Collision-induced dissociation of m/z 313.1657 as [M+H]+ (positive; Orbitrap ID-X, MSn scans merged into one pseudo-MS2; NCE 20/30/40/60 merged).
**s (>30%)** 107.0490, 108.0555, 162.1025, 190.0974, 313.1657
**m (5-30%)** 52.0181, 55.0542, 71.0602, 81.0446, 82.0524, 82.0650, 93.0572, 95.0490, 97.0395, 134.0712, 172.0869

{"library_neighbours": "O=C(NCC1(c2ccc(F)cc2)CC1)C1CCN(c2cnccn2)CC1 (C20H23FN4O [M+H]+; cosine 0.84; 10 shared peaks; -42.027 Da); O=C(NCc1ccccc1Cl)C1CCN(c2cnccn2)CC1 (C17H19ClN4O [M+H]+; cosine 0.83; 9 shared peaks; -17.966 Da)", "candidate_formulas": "C13H25FO7 (0.0 ppm), C17H20N4O2 (-0.6 ppm), C17H28OS2 (+0.9 ppm), C9H22ClFN8O (-1.6 ppm), C11H26Cl2N6 (-3.8 ppm); 17 CHNOPSFCl formulas within 5 ppm", "formula": "C17H20N4O2", "precursor_ion": "C17H21N4O2+", "fragments": "190.0974 C10H12N3O+, 162.1025 C9H12N3+, 108.0555 C5H6N3+", "smiles": "O=C(NCc1cccc(O)c1)C1CCN(c2cnccn2)CC1"}
